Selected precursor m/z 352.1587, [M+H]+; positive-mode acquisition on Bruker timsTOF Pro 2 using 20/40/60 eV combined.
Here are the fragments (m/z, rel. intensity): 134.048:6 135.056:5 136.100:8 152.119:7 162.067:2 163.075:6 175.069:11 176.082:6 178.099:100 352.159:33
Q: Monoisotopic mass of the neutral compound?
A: 351.1507
Q: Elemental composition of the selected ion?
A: C16H20F2N5O2+
Q: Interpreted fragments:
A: 176.082 C9H10N3O+, 175.069 C7H9F2N2O+
Q: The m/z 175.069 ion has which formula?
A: C7H9F2N2O+
Q: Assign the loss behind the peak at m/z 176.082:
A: C7H10F2N2O
Q: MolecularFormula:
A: C16H19F2N5O2
Q: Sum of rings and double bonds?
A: 9
Q: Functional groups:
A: urea, pyridine
Q: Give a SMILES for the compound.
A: CN(C)c1cc(CNC(=O)Nc2cccc(OCC(F)F)n2)ccn1
